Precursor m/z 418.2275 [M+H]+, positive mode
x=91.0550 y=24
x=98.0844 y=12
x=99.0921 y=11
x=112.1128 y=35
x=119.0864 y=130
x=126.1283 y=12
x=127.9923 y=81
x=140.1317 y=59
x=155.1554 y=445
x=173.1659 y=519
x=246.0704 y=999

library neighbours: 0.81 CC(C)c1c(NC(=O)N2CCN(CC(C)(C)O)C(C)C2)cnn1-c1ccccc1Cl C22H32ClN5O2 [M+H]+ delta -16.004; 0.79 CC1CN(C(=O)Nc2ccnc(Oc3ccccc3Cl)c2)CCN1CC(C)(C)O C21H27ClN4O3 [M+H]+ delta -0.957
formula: C21H31N5O2S
fragments: 246.0704 C12H12N3OS+; 173.1659 C9H21N2O+; 155.1554 C9H19N2+
groups: alcohol, tertiary amine, urea, benzene ring, piperazine
smiles: CC1CN(CC(C)(C)O)CCN1C(=O)Nc1nnc(C(C)(C)c2ccccc2)s1
instrument: Bruker timsTOF Pro 2
collision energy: 40 eV
ccs: 214.6
